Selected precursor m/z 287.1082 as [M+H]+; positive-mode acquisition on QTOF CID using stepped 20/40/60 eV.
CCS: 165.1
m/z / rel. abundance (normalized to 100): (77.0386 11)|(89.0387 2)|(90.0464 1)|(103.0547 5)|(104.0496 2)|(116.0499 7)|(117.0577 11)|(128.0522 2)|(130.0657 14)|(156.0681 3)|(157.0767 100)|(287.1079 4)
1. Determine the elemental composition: C13H14N6S
2. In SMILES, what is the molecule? Cn1c(N)nnc1SCc1ccn(-c2ccccc2)n1
